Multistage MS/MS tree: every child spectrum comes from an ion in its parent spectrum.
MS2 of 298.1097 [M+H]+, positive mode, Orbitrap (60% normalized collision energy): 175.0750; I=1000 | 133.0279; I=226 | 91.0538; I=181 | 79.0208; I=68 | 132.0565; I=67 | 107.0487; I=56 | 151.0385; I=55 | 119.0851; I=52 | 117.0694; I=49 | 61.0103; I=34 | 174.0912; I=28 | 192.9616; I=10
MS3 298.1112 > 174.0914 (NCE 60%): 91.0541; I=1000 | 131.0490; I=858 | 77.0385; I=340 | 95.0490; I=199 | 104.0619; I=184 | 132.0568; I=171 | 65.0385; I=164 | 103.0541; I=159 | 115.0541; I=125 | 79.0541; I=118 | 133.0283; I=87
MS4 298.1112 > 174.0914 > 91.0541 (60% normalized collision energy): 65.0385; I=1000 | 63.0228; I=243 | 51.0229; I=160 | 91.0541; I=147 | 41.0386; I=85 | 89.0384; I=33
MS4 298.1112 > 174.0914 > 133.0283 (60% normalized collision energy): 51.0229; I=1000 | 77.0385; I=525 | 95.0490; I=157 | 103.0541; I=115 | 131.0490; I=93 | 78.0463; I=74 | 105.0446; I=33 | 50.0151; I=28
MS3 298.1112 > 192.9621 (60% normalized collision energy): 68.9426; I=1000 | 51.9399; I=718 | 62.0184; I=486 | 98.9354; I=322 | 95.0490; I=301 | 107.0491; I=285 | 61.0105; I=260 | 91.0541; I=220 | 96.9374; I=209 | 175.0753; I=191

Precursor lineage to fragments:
C14H20NO4S+ -(C3H8O3S)-> C11H12NO+ -(C4H5NO)-> C7H7+
Write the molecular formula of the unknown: C14H19NO4S
Proposed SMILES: CC(C)S(=O)(=O)NC(=O)c1ccc2c(c1)C(C)(C)CO2
Identify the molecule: 3,3-dimethyl-N-(propane-2-sulfonyl)-2,3-dihydro-1-benzofuran-5-carboxamide
